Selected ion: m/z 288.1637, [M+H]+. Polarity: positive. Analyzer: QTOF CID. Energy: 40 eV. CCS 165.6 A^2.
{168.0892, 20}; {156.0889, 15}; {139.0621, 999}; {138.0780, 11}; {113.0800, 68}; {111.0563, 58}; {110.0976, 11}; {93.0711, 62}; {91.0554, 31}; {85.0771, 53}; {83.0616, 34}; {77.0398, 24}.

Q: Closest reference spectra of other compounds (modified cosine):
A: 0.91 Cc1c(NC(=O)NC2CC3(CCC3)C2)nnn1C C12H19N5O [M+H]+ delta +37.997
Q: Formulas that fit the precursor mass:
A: C9H20F3N5O2 (-1.7 ppm), C12H19F2N5O (+2.3 ppm), C11H24ClF2N3O (-4.1 ppm), C11H23F2NO5 (+6.9 ppm); 11 CHNOPSFCl formulas within 10 ppm
Q: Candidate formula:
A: C12H19F2N5O
Q: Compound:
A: 1-[(2,2-difluorocyclohexyl)methyl]-3-(1,5-dimethyl-1H-1,2,3-triazol-4-yl)urea
Q: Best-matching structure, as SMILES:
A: n1nn(C)c(C)c1NC(=O)NCC1CCCCC1(F)F
